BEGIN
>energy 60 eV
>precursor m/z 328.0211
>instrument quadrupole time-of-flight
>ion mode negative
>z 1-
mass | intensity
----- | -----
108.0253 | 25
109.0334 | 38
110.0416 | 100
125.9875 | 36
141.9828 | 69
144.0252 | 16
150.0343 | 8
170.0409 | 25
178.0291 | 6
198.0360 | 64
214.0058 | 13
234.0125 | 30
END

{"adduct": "[M-H]-", "formula": "C14H13ClFNO3S", "smiles": "CCOc1ccc(Cl)cc1S(=O)(=O)Nc1ccc(F)cc1"}
